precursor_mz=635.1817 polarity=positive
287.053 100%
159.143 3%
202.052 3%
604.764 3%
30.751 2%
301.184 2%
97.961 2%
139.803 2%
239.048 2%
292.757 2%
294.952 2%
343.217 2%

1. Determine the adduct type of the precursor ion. [2M+H]+
2. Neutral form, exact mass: 317.0868
3. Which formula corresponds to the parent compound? C12H19N3O3S2
4. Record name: 2-methyl-5-{2-[(methylamino)methyl]pyrrolidine-1-carbonyl}thiophene-3-sulfonamide
5. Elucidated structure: c1(C)sc(C(=O)N2CCCC2CNC)cc1S(N)(=O)=O
6. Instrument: Bruker timsTOF Pro 2
7. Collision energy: 60 eV
8. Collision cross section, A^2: 234.0
